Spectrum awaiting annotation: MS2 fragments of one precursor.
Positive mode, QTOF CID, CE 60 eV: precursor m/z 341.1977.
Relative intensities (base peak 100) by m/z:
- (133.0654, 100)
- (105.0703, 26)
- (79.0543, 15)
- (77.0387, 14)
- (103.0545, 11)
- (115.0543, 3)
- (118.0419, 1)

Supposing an [M+H]+ ion, M works out to 341.1977 - 1.0073 = 340.1904 Da.
39 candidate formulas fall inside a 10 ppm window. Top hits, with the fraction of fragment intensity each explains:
C12H24N10S -0.6 ppm, 100%
C19H24N4O2 +1.5 ppm, 100%
C15H20N10 +9.4 ppm, 100%
Same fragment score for C19H24N4O2 and C15H20N10; reported formula C19H24N4O2 (error +1.5 ppm, RDBE 10).
Sub-formulas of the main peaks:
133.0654 C9H9O+, loss of C10H16N4O
105.0703 C8H9+, loss of C11H16N4O2
103.0545 C8H7+, loss of C11H18N4O2
79.0543 C6H7+, loss of C13H18N4O2
77.0387 C6H5+, loss of C13H20N4O2; phenyl
Suggested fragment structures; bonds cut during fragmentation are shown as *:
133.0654 *Cc1ccc2c(c1)CCO2
This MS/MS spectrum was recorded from CNC(=O)C1CN(Cc2ccc3c(c2)CCO3)CC1c1cnn(C)c1, which has the formula C19H24N4O2.
